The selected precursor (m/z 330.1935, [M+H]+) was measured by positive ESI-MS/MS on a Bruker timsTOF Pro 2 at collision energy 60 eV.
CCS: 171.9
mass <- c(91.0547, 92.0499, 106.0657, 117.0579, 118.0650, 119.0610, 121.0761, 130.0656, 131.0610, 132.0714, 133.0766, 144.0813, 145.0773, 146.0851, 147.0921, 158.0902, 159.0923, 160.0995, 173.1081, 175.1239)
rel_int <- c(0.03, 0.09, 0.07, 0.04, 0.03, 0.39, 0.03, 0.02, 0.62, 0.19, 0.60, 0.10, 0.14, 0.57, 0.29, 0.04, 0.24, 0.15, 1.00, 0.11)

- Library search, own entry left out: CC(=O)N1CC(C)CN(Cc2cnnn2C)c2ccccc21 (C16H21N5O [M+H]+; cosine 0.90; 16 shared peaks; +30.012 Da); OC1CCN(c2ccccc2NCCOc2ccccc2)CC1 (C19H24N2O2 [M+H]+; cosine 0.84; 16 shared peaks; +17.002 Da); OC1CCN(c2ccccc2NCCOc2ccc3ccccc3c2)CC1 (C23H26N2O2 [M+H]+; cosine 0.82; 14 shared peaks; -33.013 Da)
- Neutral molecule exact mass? 329.1852
- Formulas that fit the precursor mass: C11H29Cl2N7 (+0.2 ppm), C17H23N5O2 (+3.2 ppm), C11H25F2N5O4 (-3.8 ppm), C12H24ClN9 (+5.8 ppm); 25 CHNOPSFCl formulas within 10 ppm
- Top-ranked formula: C17H23N5O2
- For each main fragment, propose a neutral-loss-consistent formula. 173.1081 C11H13N2+; 160.0995 C10H12N2+; 159.0923 C10H11N2+; 147.0921 C9H11N2+; 146.0851 C9H10N2+; 133.0766 C8H9N2+; 131.0610 C8H7N2+; 119.0610 C7H7N2+
- Which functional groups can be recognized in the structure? amide; aniline nitrogen; benzene ring
- Output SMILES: CC(=O)N1CC(C)CN(Cc2nc(N(C)C)no2)c2ccccc21
